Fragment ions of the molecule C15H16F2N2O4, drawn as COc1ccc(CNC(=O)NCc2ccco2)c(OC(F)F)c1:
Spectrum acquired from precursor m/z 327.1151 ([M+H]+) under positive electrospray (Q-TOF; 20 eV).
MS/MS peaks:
#m/z	intensité
81.0336	0.042
137.0598	0.562
139.0555	0.037
153.0666	0.054
164.0705	0.192
187.0571	1.000
327.1157	0.023
